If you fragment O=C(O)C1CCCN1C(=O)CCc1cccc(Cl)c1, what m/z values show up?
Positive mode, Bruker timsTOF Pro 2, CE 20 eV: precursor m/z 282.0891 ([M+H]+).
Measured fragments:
**s, above 30% of base peak** 116.0712	70.0654
**m, 5-30%** 236.0843	139.0315	282.0894
**w, below 5%** 167.0256
CCS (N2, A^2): 157.2
